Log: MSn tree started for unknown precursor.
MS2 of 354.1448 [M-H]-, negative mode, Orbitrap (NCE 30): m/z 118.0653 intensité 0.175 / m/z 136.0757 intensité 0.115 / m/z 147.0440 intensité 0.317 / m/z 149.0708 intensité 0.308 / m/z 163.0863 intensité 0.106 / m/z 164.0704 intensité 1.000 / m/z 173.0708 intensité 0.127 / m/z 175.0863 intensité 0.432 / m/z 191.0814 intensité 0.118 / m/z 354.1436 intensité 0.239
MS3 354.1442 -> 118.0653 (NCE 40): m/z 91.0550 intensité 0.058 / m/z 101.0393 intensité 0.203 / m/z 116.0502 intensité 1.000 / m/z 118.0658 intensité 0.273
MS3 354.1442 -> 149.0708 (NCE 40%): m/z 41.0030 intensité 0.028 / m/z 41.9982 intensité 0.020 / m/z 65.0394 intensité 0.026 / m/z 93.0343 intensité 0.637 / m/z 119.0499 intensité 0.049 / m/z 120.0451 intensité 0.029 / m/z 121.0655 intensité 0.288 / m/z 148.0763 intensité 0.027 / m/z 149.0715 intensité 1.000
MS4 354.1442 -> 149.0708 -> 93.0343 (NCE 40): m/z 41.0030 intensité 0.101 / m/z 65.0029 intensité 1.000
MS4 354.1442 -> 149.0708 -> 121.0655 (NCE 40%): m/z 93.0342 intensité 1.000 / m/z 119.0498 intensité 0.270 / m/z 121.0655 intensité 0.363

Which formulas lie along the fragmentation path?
C19H20N3O4- -(C11H12N2O4)-> C8H8N-
Question: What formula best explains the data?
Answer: C19H21N3O4
Question: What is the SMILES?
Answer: O=C(Cn1nc2c(cc1=O)CCCC2)NC(Cc1ccccc1)C(=O)O
